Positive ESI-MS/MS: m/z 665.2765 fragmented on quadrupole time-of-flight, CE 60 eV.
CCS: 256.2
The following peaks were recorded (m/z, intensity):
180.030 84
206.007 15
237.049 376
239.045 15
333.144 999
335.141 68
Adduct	[2M+H]+
Formula	C18H21FN2OS
Fragments	237.049 C11H10FN2OS+
Smiles	CN(C(=O)c1cnc(-c2ccccc2F)s1)C1CCCCCC1
